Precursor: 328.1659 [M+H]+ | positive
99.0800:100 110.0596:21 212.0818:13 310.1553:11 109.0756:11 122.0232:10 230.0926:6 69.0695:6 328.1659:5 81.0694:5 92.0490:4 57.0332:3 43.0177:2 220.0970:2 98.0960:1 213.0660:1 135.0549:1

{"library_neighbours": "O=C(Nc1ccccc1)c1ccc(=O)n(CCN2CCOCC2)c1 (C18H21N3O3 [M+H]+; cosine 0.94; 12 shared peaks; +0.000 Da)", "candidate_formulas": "C18H21N3O3 (+1.0 ppm), C13H24F3N3OS (-1.8 ppm), C15H22FN3O4 (-2.5 ppm), C16H26NO4P (-4.0 ppm); 18 CHNOPSFCl formulas within 5 ppm", "formula": "C18H21N3O3", "precursor_ion": "C18H22N3O3+", "fragments": "310.1553 C18H20N3O2+, 212.0818 C12H10N3O+, 110.0596 C6H8NO+, 109.0756 C6H9N2+, 99.0800 C6H11O+", "rdbe": "10", "smiles": "Cc1cccc(NC(=O)c2ccc(OCC3CCOCC3)nc2)n1", "instrument": "Orbitrap ID-X", "collision_energy": "45% (normalized)"}
